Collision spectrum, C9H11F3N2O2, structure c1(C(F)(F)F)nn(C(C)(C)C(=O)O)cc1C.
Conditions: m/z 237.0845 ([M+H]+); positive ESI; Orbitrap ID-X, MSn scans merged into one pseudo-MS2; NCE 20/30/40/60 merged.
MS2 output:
mz|RelativeIntensity
191.0789|999
131.0414|762
151.0476|639
237.0847|189
149.0519|173
54.0338|117
81.0446|111
109.0395|103
59.0489|97
69.0334|96
77.0196|96
171.0728|79
51.0040|67
41.0385|53
219.0738|34
57.0134|31
83.0290|29
127.0500|27
87.0439|23
75.0039|21
